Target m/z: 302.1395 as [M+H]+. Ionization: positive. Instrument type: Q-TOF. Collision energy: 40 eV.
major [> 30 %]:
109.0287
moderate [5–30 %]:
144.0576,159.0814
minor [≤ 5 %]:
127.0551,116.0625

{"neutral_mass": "301.1314", "fragments": "159.0814 C11H11O+, 144.0576 C10H8O+, 127.0551 C10H7+, 109.0287 C6H5O2+", "formula": "C17H19NO4", "smiles": "COc1cccc(C2CC(O)CN2C(=O)c2occc2C)c1"}
